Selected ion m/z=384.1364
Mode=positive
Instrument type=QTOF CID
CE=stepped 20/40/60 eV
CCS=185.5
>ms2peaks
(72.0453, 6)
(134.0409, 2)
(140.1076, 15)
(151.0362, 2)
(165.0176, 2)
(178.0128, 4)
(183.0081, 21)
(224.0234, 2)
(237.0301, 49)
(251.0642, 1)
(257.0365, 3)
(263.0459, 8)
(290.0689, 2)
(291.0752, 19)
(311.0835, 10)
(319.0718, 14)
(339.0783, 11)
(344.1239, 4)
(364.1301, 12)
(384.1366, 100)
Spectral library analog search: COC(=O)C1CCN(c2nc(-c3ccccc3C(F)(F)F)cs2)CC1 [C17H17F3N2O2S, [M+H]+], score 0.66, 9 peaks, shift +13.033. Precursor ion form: [M+H]+. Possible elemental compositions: C9H21ClF3N7O4 (-1.2 ppm), C10H22ClF4N7S (+2.4 ppm), C18H20F3N3OS (+3.1 ppm), C13H26F4NO3PS (-4.2 ppm), C11H17F4N9S (+7.2 ppm); 119 CHNOPSFCl formulas within 10 ppm. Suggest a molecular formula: C18H20F3N3OS. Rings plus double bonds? 9. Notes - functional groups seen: amide; benzene ring; piperidine; thiazole; trifluoromethyl. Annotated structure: c1cccc(-c2csc(N3CCC(C(=O)N(C)C)CC3)n2)c1C(F)(F)F.
